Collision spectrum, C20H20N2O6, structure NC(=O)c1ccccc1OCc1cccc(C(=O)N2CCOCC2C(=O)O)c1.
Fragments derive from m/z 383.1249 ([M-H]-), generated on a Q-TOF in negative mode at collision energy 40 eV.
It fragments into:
**Abundant (over 30%)** 136.0403, 270.0782
**Less abundant (5 to 30%)** 118.0297, 120.0454, 134.0371, 149.0487, 150.0555, 183.0821, 219.1146, 226.0889, 227.0713
**Low abundance (up to 5%)** 93.0353
CCS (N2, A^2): 184.6
